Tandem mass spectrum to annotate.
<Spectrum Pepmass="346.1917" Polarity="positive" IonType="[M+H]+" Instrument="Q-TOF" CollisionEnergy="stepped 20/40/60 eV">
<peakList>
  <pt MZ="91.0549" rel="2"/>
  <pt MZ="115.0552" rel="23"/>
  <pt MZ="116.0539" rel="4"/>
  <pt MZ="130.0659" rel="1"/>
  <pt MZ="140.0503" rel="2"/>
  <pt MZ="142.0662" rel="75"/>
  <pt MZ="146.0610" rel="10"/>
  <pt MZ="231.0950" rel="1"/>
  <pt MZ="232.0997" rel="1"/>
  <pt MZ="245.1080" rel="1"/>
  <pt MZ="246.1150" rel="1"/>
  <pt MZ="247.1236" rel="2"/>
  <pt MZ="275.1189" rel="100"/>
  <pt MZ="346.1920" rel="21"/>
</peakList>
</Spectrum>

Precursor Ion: C22H24N3O+
Fragments: 275.1189 C18H15N2O+, 146.0610 C9H8NO+, 142.0662 C10H8N+
Neutral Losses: C4H9N (pyrrolidine) to 275.1189
Formula: C22H23N3O
Groups: amide, aniline nitrogen, benzene ring, pyridine, pyrrolidine
Smiles: Cc1cccc(NCc2cnc3ccccc3c2)c1C(=O)N1CCCC1
